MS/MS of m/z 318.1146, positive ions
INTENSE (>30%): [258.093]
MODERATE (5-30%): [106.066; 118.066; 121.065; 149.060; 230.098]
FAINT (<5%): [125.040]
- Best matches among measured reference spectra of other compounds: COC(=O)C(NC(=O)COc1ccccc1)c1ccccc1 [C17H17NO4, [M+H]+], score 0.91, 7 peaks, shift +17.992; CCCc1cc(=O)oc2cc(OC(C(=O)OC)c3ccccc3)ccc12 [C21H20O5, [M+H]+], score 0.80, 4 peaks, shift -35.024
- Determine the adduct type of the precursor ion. [M+H]+
- Formula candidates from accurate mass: C11H20N5O2PS (-0.7 ppm), C17H16FNO4 (+3.1 ppm), C17H19NO3S (-3.9 ppm), C13H21ClN3O2P (+4.2 ppm), C7H18Cl2FN9 (+8.5 ppm); 51 CHNOPSFCl formulas within 10 ppm
- Proposed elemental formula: C17H16FNO4
- Annotated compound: methyl 2-[2-(2-fluorophenoxy)acetamido]-2-phenylacetate
- Propose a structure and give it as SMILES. COC(=O)C(NC(=O)COc1ccccc1F)c1ccccc1
- MS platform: Bruker timsTOF Pro 2
- Energy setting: 20 eV
- Collision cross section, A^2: 169.4
